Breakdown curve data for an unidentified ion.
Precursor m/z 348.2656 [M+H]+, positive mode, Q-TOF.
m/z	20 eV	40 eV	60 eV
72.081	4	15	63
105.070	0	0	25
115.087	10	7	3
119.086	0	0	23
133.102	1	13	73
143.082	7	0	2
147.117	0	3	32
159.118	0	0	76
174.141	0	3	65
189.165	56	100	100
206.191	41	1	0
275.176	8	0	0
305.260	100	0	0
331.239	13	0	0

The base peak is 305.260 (C19H33N2O+) when the collision energy is low and 189.165 (C14H21+) when it is high.
Question: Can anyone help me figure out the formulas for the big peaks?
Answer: 331.239 C20H31N2O2+; 305.260 C19H33N2O+; 206.191 C14H24N+; 189.165 C14H21+; 174.141 C13H18+; 159.118 C12H15+; 147.117 C11H15+; 133.102 C10H13+
Question: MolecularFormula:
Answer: C20H33N3O2
Question: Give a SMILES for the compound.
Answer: Cc1cc(C(C)(C)C)cc(C)c1CCNC(=O)C(NC(N)=O)C(C)C
